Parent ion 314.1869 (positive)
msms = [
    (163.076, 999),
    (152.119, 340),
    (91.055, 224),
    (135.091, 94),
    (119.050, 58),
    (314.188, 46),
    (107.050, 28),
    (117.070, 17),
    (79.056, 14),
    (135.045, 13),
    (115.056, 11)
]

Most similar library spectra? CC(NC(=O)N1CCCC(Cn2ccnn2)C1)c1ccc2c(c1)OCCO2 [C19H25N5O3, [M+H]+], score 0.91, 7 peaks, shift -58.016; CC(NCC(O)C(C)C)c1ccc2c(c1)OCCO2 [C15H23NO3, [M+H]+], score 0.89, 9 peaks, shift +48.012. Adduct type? [M+H]+. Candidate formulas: C18H23N3O2 (+1.9 ppm), C8H21F2N9O2 (+3.2 ppm), C12H25F2N3O4 (-5.4 ppm), C11H20FN9O (+6.8 ppm), C12H28ClN3O4 (+8.9 ppm); 26 CHNOPSFCl formulas within 10 ppm. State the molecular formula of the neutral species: C18H23N3O2. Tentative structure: CC(NCC1CCn2ccnc2C1)c1ccc2c(c1)OCCO2. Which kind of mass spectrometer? Bruker timsTOF Pro 2. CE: stepped 20/40/60 eV. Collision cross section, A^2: 169.4.
